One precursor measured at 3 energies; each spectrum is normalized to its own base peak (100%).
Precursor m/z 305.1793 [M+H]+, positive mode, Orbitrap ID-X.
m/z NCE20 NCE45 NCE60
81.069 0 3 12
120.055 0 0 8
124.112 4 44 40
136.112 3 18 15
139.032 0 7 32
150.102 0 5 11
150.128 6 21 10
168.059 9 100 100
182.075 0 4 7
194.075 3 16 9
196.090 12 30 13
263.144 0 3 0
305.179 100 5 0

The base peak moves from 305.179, C16H25N4S+, at the lowest energy to 168.059, C7H10N3S+, at the highest.
Question: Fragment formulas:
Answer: 196.090 C9H14N3S+; 194.075 C9H12N3S+; 168.059 C7H10N3S+; 150.128 C10H16N+; 150.102 C8H12N3+; 139.032 C6H7N2S+; 136.112 C9H14N+; 124.112 C8H14N+
Question: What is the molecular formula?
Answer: C16H24N4S
Question: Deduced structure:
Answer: CSc1nc(C)cc(N2CC(N3CC4CCCC4C3)C2)n1
